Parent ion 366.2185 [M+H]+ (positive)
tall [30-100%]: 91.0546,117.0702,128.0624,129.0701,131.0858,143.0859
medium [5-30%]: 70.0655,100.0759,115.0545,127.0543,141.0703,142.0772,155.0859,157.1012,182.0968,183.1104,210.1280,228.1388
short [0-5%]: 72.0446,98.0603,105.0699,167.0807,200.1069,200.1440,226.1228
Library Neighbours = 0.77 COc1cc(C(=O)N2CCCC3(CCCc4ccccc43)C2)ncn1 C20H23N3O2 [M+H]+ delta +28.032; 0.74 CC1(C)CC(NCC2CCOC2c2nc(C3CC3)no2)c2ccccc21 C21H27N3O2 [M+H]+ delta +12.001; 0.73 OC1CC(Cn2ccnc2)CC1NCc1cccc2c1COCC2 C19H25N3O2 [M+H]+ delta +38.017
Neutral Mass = 365.2103
Formula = C22H27N3O2
Fragments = 143.0859 C11H11+; 131.0858 C10H11+; 129.0701 C10H9+; 128.0624 C10H8+; 117.0702 C9H9+
Groups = urea, benzene ring, pyrrolidine
Smiles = c1(C)noc(C2CC2)c1NC(=O)N1CCCC1C1CCCc2ccccc21
Instrument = Bruker timsTOF Pro 2
Collision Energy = 60 eV
Ccs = 182.6
